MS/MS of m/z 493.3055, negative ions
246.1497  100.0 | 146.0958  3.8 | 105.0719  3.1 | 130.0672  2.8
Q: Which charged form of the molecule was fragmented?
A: [2M-H]-
Q: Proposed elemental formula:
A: C15H21NO2
Q: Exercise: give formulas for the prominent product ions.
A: 246.1497 C15H20NO2-; 105.0719 C8H9-
Q: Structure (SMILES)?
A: C1CC(c2cccc(C)c2C)N(CCC(=O)O)C1
Q: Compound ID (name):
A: 3-[2-(2,3-dimethylphenyl)pyrrolidin-1-yl]propanoic acid
Q: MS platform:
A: Bruker timsTOF Pro 2
Q: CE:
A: 20/40/60 eV combined
Q: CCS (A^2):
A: 227.7
